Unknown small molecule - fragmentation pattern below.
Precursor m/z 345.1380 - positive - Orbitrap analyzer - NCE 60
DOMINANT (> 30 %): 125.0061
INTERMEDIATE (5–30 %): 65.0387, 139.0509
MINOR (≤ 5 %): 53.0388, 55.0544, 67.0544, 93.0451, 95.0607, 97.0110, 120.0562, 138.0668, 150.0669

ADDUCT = [M+H]+
PRECURSOR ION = C17H21N4O2S+
FORMULA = C17H20N4O2S
SMILES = Cc1ccc(C(=O)NC(C)C2CN(C(=O)c3ccc(C)s3)C2)nn1
